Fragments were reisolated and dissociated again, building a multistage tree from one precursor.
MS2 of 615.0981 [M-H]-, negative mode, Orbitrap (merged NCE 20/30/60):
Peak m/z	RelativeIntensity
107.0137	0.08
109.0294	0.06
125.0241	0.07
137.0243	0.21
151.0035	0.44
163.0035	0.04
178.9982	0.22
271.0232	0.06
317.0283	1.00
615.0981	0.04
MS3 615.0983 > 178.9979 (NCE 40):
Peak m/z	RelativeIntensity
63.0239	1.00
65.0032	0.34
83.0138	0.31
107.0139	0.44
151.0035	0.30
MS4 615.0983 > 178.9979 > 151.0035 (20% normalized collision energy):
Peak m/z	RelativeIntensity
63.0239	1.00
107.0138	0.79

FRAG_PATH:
C28H23O16- -(C20H20O11)-> C8H3O5- -(CO)-> C7H3O4-
{"formula": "C28H24O16", "np_class": "Shikimates and Phenylpropanoids > Flavonoids", "smiles": "CC1OC(Oc2c(-c3cc(O)c(O)c(O)c3)oc3cc(O)cc(O)c3c2=O)C(OC(=O)c2cc(O)c(O)c(O)c2)C(O)C1O", "name": "Gallomyricitrin", "reported_from": "Phedimus selskianus, Morella rubra"}
